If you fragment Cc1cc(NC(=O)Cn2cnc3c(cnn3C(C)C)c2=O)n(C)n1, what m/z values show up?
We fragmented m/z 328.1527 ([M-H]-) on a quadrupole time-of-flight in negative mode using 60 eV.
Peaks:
strong (>30%): 135.0316 [C5H3N4O-] 177.0789 [C8H9N4O-]
medium (5-30%): 134.0237 92.0260 [C4H2N3-] 81.0340 147.0310 [C6H3N4O-]
weak (<5%): 149.0465 [C6H5N4O-] 107.0251 [C5H3N2O-] 108.0225 96.0571 [C4H6N3-]
Collision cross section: 186.0
